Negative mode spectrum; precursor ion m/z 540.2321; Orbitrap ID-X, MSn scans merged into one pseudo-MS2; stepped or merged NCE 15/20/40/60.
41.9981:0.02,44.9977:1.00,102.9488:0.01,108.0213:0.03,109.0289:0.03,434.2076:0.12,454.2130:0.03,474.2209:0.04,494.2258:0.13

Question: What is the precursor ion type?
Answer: [M+HCOO]-
Question: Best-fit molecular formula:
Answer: C25H32F3N3O4
Question: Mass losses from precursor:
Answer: CH2O2 (formic acid from the adduct) to 494.2258
Question: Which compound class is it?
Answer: Indolecarboxylic acids and derivatives
Question: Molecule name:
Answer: Silodosin
Question: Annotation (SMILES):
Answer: CC(Cc1cc2c(c(C(N)=O)c1)N(CCCO)CC2)NCCOc1ccccc1OCC(F)(F)F
